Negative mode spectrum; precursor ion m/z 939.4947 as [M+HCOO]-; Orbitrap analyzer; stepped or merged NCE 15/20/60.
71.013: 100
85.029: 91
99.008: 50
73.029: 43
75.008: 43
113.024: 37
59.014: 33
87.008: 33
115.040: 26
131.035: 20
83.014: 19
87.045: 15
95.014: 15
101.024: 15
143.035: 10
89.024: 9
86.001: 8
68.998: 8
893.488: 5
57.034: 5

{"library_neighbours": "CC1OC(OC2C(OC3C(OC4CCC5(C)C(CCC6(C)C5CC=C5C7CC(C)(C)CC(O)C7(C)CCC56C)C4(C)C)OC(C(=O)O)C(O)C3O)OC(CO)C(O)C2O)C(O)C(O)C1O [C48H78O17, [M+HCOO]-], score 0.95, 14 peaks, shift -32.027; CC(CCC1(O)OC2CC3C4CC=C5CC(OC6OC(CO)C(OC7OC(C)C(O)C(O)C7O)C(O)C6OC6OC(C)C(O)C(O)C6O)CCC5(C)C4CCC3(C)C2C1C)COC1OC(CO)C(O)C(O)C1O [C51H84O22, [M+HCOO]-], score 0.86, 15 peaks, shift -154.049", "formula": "C47H74O16", "fragments": "113.024 C5H5O3-, 99.008 C4H3O3-, 87.008 C3H3O3-, 85.029 C4H5O2-, 75.008 C2H3O3-, 73.029 C3H5O2-, 71.013 C3H3O2-, 59.014 C2H3O2-", "class": "Prenol lipids / Terpene glycosides", "name": "challenge-149", "smiles": "CC1OC(OC2C(O)C(C(=O)O)OC(OC3CCC4(C)C(CCC5(C)C4C=CC4=C6CC(C)(C)CC(O)C6(C)CCC45C)C3(C)C)C2OC2OCC(O)C(O)C2O)C(O)C(O)C1O"}
